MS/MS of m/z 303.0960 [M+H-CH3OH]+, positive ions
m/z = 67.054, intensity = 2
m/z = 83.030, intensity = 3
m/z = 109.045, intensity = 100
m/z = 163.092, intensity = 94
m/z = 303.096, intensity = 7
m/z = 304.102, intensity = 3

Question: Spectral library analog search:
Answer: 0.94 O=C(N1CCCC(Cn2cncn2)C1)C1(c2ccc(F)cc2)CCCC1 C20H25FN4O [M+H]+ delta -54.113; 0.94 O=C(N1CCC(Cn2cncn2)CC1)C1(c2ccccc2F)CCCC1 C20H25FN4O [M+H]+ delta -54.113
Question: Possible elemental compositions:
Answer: C17H19FN2O2S (-0.6 ppm), C8H21F2N6O2PS (-0.9 ppm), C14H23ClF4S (+1.3 ppm), C9H24ClFN6S2 (-8.1 ppm); 75 CHNOPSFCl formulas within 10 ppm
Question: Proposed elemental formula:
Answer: C17H19FN2O2S
Question: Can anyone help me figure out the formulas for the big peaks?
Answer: 163.092 C11H12F+, 109.045 C7H6F+
Question: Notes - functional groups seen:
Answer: amide, methoxy, benzene ring, thiazole, aryl fluoride
Question: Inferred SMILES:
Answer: COCc1csc(NC(=O)C2(c3ccc(F)cc3)CCCC2)n1
Question: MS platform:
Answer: Bruker timsTOF Pro 2
Question: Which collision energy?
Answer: 20/40/60 eV combined
Question: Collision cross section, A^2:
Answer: 168.9
